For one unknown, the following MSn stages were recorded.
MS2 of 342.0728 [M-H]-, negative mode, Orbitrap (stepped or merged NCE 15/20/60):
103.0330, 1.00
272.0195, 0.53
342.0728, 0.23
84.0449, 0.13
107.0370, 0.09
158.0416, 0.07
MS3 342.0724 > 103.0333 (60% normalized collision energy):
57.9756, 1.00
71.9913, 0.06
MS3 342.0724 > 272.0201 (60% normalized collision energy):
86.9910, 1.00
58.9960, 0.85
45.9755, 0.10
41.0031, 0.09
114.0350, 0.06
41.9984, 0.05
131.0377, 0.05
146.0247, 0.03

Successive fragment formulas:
C14H14F2N3O3S- -(C11H7F2NO3)-> C3H7N2S-
C14H14F2N3O3S- -(C3H6N2)-> C11H8F2NO3S-
formula	C14H15F2N3O3S
smiles	CN=C1SC(CC(=O)Nc2ccc(OC(F)F)cc2)C(=O)N1C
